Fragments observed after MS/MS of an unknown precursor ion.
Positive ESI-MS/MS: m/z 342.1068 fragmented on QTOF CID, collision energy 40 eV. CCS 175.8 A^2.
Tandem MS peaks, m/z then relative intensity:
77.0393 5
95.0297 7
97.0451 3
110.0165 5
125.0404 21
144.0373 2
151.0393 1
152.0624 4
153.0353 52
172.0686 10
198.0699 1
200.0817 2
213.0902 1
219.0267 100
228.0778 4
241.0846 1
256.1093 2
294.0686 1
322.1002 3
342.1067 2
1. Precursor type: [M+H]+
2. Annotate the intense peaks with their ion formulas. 219.0267 C9H6F3O3+
3. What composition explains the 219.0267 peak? C9H6F3O3+
4. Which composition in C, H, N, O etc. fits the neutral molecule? C15H14F3N3O3
5. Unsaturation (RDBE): 9
6. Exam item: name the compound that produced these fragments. 4-[5-methoxy-2-(trifluoromethoxy)benzoyl]-2H,4H,5H,6H,7H-pyrazolo[4,3-b]pyridine
7. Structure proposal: C1CCc2n[nH]cc2N1C(=O)c1cc(OC)ccc1OC(F)(F)F
